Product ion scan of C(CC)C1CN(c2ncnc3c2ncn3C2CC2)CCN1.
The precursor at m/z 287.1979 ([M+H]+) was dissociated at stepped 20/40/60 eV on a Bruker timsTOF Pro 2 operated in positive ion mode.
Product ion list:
strong (>30%): 202.1092 [C10H12N5+] 287.1986 [C15H23N6+]
medium (5-30%): 135.0660 160.0634 [C7H6N5+] 162.0779 [C7H8N5+] 176.0936 [C8H10N5+] 188.0938 [C9H10N5+] 244.1560 [C13H18N5+]
weak (<5%): 112.1123 [C7H14N+] 136.0637 [C5H6N5+] 159.0665 [C8H7N4+] 174.0799 175.0947 270.1714 [C15H20N5+]
